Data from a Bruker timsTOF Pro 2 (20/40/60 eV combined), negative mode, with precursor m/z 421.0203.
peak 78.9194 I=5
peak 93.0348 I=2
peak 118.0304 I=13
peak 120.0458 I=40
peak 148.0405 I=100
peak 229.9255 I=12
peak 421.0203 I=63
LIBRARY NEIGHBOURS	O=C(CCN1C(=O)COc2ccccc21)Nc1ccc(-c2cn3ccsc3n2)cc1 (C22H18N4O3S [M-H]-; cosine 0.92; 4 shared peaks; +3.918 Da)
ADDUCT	[M-H]-
NEUTRAL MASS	422.0277
FORMULA	C18H16BrFN2O4
PRECURSOR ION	C18H15BrFN2O4-
DIAGNOSTIC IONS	78.9194 = bromide
GROUPS	amide, lactam, methoxy, benzene ring, aryl fluoride, aryl bromide
NAME	N-(3-bromo-5-fluoro-2-methoxyphenyl)-3-(3-oxo-3,4-dihydro-2H-1,4-benzoxazin-4-yl)propanamide
SMILES	COc1c(Br)cc(F)cc1NC(=O)CCN1C(=O)COc2ccccc21
